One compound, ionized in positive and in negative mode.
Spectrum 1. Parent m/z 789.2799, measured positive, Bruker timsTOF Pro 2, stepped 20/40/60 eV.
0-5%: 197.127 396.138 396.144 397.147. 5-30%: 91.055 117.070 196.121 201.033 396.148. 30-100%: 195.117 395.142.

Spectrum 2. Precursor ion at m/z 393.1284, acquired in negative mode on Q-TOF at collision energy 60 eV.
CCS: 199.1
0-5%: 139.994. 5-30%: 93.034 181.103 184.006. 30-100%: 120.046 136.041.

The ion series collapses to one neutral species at 394.1363 from 789.2799 as [2M+H]+; 394.1357 from 393.1284 as [M-H]-.
formula	C22H22N2O3S
fragments	from the [M-H]- precursor, 184.006 C7H6NO3S-; 181.103 C14H13-; 139.994 C6H4O2S-; 120.046 C7H6NO-
smiles	CC(CNS(=O)(=O)c1ccc(C(N)=O)cc1)(c1ccccc1)c1ccccc1
